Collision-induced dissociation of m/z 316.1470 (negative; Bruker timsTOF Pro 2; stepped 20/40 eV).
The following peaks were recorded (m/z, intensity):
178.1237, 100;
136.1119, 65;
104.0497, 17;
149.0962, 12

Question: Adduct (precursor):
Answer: [M-H]-
Question: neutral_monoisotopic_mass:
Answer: 317.1540
Question: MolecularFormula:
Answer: C17H20FN3O2
Question: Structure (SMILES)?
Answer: Cc1ccc(C2CC(C)CCN2C(=O)Nc2ccncc2F)o1
